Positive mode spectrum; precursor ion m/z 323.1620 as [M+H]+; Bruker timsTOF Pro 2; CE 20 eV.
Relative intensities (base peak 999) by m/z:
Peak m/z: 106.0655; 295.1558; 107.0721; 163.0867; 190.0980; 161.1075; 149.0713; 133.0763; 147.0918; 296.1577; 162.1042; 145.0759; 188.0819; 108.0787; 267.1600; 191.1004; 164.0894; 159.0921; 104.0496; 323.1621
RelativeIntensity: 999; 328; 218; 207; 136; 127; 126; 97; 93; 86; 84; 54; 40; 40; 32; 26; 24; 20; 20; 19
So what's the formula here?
C17H18N6O
Does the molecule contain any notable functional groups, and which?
amide; benzene ring; pyridine
Candidate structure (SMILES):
CC(NC(=O)C(C)n1nnc(-c2ccccc2)n1)c1ccccn1
Compound:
2-(5-phenyl-2H-1,2,3,4-tetrazol-2-yl)-N-[1-(pyridin-2-yl)ethyl]propanamide
